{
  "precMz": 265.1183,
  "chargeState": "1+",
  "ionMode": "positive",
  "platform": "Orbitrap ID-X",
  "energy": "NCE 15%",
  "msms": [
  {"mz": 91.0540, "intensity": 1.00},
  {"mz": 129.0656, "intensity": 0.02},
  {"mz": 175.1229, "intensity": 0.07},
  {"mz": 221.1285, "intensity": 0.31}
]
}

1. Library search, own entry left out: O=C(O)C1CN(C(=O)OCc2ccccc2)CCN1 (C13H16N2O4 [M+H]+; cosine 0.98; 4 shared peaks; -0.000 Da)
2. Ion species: [M+H]+
3. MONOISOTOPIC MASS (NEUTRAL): 264.1110
4. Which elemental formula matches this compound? C13H16N2O4
5. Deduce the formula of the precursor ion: C13H17N2O4+
6. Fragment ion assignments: 221.1285 C12H17N2O2+, 175.1229 C11H15N2+, 91.0540 C7H7+
7. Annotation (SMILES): C1(C(=O)O)CCCN(C(=O)OCc2ccccc2)N1
